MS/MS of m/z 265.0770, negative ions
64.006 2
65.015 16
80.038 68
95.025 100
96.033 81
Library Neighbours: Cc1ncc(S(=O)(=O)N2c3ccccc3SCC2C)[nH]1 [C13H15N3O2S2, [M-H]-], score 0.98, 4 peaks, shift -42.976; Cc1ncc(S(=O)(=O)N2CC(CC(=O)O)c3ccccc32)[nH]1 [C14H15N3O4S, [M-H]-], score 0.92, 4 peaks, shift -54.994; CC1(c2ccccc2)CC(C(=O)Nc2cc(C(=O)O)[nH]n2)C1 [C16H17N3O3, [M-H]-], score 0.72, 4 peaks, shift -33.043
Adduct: [M-H]-
Candidate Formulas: C11H14N4O2S (+2.0 ppm), C10H19ClN2O2S (-4.9 ppm), C6H14F4N4OS (+6.9 ppm); 23 CHNOPSFCl formulas within 10 ppm
Formula: C11H14N4O2S
Fragments: 80.038 C4H4N2-; 65.015 C3HN2-
Rdbe: 7
Smiles: Cc1cccc(N(C)S(=O)(=O)c2cnc(C)[nH]2)n1
Instrument: Bruker timsTOF Pro 2
Collision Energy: 60 eV
Ccs: 159.0
